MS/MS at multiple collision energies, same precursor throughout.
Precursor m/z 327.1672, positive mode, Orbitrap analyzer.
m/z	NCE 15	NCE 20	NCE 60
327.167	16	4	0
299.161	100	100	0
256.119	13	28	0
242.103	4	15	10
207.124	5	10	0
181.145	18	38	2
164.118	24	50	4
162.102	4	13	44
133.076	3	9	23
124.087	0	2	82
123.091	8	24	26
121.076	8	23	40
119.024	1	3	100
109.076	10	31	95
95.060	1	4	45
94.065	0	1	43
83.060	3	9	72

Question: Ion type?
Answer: [M+H]+
Question: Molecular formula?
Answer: C15H18N8O
Question: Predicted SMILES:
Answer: CN1CC(NC(=O)c2ccn3nnnc3c2)C(c2cncn2C)C1
